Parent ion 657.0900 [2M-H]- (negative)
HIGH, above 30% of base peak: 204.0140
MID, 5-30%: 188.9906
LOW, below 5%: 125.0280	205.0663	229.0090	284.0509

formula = C12H12FN3O5S
fragments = 284.0509 C11H11FN3O3S-; 204.0140 C7H7FNO3S-
smiles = c1(OC)ccc(S(=O)(=O)Nc2cc(C(=O)O)n(C)n2)cc1F
instrument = Bruker timsTOF Pro 2
collision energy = 60 eV
ccs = 227.7
